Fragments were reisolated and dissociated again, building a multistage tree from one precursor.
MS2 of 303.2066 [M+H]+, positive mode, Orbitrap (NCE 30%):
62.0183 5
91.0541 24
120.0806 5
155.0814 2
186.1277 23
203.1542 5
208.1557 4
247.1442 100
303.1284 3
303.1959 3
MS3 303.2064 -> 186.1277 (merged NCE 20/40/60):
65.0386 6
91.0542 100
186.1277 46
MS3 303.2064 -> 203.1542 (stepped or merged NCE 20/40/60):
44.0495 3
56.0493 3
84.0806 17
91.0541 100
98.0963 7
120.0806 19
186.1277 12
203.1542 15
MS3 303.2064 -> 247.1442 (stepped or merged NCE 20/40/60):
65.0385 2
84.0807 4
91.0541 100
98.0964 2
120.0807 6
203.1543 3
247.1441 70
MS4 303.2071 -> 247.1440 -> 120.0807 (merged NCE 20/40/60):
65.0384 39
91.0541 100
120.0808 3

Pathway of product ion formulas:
C18H27N2O2+ -(C5H11NO2)-> C13H16N+
C18H27N2O2+ -(C5H8O2)-> C13H19N2+
C18H27N2O2+ -(C4H8)-> C14H19N2O2+ -(C6H9NO2)-> C8H10N+
Which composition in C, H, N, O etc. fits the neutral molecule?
C18H26N2O2
Structure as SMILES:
c1ccc(CN2CC3(CCCN3C(=O)OC(C)(C)C)C2)cc1
